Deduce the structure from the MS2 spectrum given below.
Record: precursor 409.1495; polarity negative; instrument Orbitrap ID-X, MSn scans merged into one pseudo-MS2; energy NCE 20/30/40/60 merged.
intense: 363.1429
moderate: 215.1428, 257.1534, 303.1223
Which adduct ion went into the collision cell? [M+HCOO]-
Elemental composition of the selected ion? C20H25O9-
Which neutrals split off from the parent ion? CH2O2 (formic acid from the adduct) to 363.1429
Elemental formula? C19H24O7
Ontology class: Prenol lipids / Diterpenoids
Contained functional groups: carboxylic acid, lactone, alcohol
Tentative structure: OC(=O)C1C2C3(C)C(=O)OC2(C(O)C(O)C3O)C2CCC3CC12CC3=C
Which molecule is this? Gibberellin A79
